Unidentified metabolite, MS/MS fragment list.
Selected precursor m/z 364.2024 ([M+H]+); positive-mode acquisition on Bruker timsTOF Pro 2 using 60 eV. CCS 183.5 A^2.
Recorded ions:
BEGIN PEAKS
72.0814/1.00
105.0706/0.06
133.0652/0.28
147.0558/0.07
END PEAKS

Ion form [M+H]+; neutral M computed as 364.2024 - 1.0073 = 363.1951.
formula_candidates=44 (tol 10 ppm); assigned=C22H25N3O2; error=+1.2 ppm; rdbe=12
Peak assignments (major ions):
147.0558 C8H7N2O+, loss of C14H19NO
133.0652 C9H9O+, loss of C13H17N3O
105.0706 C8H9+, loss of C14H17N3O2
72.0814 C4H10N+, loss of C18H16N2O2
Substructure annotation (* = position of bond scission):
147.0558 *c1nc2ccccc2c(=O)[nH]1
133.0652 *Cc1ccc2c(c1)CCO2
The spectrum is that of 2-({[3-(2,3-dihydro-1-benzofuran-5-yl)propyl](ethyl)amino}methyl)-3,4-dihydroquinazolin-4-one, C22H25N3O2, SMILES CCN(CCCc1ccc2c(c1)CCO2)Cc1nc2ccccc2c(=O)[nH]1.
